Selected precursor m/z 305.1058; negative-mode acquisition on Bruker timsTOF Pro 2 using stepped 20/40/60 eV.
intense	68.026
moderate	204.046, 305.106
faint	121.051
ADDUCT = [M-H]-
FORMULA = C14H15FN4O3
NAME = methyl 2-(2-fluorophenyl)-2-[2-(1H-1,2,4-triazol-1-yl)propanamido]acetate
SMILES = O=C(NC(C(=O)OC)c1ccccc1F)C(C)n1cncn1
